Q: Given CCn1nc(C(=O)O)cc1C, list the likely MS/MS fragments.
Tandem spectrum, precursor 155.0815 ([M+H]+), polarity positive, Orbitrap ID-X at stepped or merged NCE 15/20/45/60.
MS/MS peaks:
#m/z Intensität Zuordnung
53.0020 3
53.0383 21
54.0336 19
109.0393 38 C5H5N2O+
127.0499 26 C5H7N2O2+
137.0708 88 C7H9N2O+
155.0814 100 C7H11N2O2+
